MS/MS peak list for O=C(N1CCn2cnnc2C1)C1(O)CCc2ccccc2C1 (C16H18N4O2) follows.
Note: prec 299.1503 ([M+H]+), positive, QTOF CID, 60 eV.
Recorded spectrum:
[70.0408, 14][C2H4N3+] [82.0407, 31][C3H4N3+] [91.0545, 16][C7H7+] [96.0560, 9][C4H6N3+] [110.0355, 6] [115.0544, 10][C9H7+] [117.0702, 14][C9H9+] [123.0668, 17][C5H7N4+] [125.0826, 25][C5H9N4+] [127.0545, 35][C10H7+] [128.0623, 100][C10H8+] [129.0700, 81][C10H9+]
